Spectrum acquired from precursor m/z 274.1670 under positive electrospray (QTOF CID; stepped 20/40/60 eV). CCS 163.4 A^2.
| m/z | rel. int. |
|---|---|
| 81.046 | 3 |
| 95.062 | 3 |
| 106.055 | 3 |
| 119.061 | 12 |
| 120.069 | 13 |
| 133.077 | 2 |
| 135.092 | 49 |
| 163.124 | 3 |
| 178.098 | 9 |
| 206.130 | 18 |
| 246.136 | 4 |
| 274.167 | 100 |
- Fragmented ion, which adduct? [M+H]+
- What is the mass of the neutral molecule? 273.1590
- Report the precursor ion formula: C14H20N5O+
- Fragment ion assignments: 206.130 C11H16N3O+; 178.098 C9H12N3O+; 135.092 C8H11N2+; 120.069 C7H8N2+; 119.061 C7H7N2+
- Write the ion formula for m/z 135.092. C8H11N2+
- Which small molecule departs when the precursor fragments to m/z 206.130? C3H4N2
- Elemental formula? C14H19N5O
- Degree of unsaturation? 8
- functional_groups: aniline nitrogen, piperidine, imidazole, pyrimidine
- Resolved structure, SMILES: CCOc1cc(N2CCCC(c3ncc[nH]3)C2)ncn1
